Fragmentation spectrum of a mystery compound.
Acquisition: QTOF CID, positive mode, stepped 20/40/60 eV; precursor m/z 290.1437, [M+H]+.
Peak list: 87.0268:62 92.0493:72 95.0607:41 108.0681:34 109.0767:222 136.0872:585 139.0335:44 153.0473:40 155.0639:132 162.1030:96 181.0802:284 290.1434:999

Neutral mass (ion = [M+H]+): 290.1437 - 1.0073 = 289.1364 Da.
We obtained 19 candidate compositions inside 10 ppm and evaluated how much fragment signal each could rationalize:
C14H19N5S +1.1 ppm, 100%
C11H20FN5OS -2.9 ppm, 100%
C12H21FN3O2P +3.0 ppm, 96%
C11H17F2N5O2 +4.8 ppm, 96%
C13H24ClN3S -5.3 ppm, 94%
Tie-break: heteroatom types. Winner C14H19N5S (+1.1 ppm, RDBE 8); runner-up C11H20FN5OS needs more element kinds.
So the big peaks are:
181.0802 C9H13N2S+, loss of C5H7N3
162.1030 C9H12N3+, loss of C5H8N2S
155.0639 C7H11N2S+, loss of C7H9N3
153.0473 C7H9N2S+, loss of C7H11N3
139.0335 C6H7N2S+, loss of C8H13N3
136.0872 C7H10N3+, loss of C7H10N2S
95.0607 C5H7N2+, loss of C9H13N3S
Solution: 4-[4-(4,5-dimethyl-1,3-thiazol-2-yl)piperazin-1-yl]-6-methylpyrimidine (C14H19N5S), SMILES Cc1cc(N2CCN(c3nc(C)c(C)s3)CC2)ncn1.
